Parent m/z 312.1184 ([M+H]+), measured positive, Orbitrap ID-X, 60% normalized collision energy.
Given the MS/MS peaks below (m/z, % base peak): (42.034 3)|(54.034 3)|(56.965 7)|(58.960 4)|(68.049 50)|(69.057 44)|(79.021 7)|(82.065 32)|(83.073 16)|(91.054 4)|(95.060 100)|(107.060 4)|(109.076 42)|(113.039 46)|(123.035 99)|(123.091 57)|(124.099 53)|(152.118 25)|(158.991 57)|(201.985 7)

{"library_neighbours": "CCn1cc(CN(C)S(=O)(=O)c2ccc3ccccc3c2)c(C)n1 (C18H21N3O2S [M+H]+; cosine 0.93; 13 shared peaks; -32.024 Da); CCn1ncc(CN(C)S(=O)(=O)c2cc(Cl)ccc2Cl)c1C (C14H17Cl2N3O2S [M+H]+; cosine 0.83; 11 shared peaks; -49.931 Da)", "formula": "C14H18FN3O2S", "rdbe": "7", "smiles": "CCn1cc(CN(C)S(=O)(=O)c2ccc(F)cc2)c(C)n1", "name": "N-[(1-ethyl-3-methyl-1H-pyrazol-4-yl)methyl]-4-fluoro-N-methylbenzenesulfonamide"}
